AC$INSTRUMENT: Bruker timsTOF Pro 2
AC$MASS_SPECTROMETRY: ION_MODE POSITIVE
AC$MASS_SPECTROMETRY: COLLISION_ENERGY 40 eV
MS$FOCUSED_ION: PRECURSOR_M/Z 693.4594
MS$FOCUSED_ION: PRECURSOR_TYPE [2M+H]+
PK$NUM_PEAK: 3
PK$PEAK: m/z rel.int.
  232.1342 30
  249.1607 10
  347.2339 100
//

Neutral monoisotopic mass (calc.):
346.2256
Composition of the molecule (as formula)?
C20H30N2O3
Structural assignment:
CC1CN(C(=O)c2ccc(CNC3CCOCC3C)cc2)CC(C)O1
